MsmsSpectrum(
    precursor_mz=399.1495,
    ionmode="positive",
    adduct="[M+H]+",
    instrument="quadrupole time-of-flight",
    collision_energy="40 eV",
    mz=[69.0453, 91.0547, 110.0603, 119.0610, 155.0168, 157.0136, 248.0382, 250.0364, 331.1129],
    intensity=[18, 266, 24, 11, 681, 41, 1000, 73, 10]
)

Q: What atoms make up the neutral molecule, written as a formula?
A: C20H22N4O3S
Q: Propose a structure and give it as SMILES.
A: Cc1ccc(S(=O)(=O)n2ccc(C(=O)N3CCC(n4ccnc4)CC3)c2)cc1
